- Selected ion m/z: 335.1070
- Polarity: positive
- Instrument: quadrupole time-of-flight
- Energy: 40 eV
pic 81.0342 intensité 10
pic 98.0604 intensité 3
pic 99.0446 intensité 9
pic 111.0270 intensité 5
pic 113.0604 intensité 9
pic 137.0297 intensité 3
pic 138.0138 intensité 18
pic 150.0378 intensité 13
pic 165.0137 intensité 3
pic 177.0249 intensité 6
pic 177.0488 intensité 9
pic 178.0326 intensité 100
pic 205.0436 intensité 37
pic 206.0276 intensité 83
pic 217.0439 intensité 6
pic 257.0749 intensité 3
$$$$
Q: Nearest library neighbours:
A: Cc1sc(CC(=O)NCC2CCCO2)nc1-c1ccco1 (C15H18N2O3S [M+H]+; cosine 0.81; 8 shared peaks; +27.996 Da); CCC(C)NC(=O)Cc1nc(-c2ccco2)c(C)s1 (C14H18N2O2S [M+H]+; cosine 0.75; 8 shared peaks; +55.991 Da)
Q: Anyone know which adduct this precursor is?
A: [M+H]+
Q: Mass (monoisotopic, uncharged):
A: 334.0987
Q: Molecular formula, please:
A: C16H18N2O4S
Q: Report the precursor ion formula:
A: C16H19N2O4S+
Q: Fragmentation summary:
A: 206.0276 C10H8NO2S+, 205.0436 C10H9N2OS+, 178.0326 C9H8NOS+
Q: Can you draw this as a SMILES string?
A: COC(=O)C1(CNC(=O)Cc2nc(-c3ccco3)c(C)s2)CC1
Q: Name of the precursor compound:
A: methyl 1-({2-[4-(furan-2-yl)-5-methyl-1,3-thiazol-2-yl]acetamido}methyl)cyclopropane-1-carboxylate
